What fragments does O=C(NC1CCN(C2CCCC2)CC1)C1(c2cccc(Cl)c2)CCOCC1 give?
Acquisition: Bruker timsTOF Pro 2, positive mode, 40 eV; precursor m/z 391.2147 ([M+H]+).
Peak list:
[84.0821, 0.21] [C5H10N+];[125.0160, 0.13] [C7H6Cl+];[130.0780, 0.03] [C10H10+];
[139.0315, 0.07] [C8H8Cl+];[142.0783, 0.05] [C11H10+];[150.1287, 0.03] [C10H16N+];
[151.0317, 0.11] [C9H8Cl+];[152.1439, 0.93] [C10H18N+];[165.0472, 0.24] [C10H10Cl+];
[167.0266, 0.02] [C9H8ClO+];[167.0629, 0.04] [C10H12Cl+];[177.0473, 0.19] [C11H10Cl+];
[195.0578, 0.64] [C11H12ClO+];[306.1267, 0.19] [C17H21ClNO2+];[323.1531, 0.13] [C17H24ClN2O2+];
[391.2159, 1.00] [C22H32ClN2O2+]
Collision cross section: 194.9
